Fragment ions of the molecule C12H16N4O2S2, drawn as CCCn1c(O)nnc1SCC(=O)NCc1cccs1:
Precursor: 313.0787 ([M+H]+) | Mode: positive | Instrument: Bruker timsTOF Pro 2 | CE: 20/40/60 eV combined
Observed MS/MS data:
97.011|100;
200.049|42;
229.076|23;
158.002|12;
130.007|10;
313.079|9;
99.007|5;
144.023|4;
117.012|4;
111.997|3;
202.046|2
Collision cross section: 174.1
